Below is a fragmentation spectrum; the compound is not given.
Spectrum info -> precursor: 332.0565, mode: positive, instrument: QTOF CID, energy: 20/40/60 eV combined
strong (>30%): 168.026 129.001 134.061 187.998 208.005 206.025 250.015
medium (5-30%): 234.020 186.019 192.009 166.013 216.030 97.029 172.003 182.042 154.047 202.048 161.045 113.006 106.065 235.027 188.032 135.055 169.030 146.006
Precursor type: [M+H]+. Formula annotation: C14H12F3NO3S. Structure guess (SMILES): O=S(CC(=O)Nc1ccccc1C(F)(F)F)c1ccoc1C.
